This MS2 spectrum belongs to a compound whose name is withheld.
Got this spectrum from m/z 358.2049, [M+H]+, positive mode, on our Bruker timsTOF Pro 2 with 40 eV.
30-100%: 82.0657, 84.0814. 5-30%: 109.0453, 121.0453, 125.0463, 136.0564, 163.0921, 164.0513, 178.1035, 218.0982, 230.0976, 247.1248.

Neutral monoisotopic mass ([M+H]+): 358.2049 - 1.0073 = 357.1976 Da
The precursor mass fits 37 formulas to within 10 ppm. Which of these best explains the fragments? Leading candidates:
C16H25F2N5O2 0.0 ppm, 90%
C17H29FN3O2P -1.5 ppm, 86%
C19H24FN5O +3.2 ppm, 97%
C19H32FNS2 +4.5 ppm, 86%
C16H28FN5OS -6.3 ppm, 90%
Preferred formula C19H24FN5O -- +3.2 ppm, RDBE 10, strongest fragment support.
Fragment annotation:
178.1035 C11H13FN+, loss of C8H12N4O
164.0513 C9H7FNO+, loss of C10H18N4
163.0921 C11H12F+, loss of C8H13N5O
136.0564 C8H7FN+, loss of C11H18N4O
121.0453 C8H6F+, loss of C11H19N5O
84.0814 C5H10N+, loss of C14H15FN4O; tetrahydropyridinium (piperidine type)
82.0657 C5H8N+, loss of C14H17FN4O
The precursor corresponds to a C19H24FN5O species with structure CC1CCN(C(=O)c2cn(C3CCNCC3)nn2)C1c1cccc(F)c1.
Stereochemistry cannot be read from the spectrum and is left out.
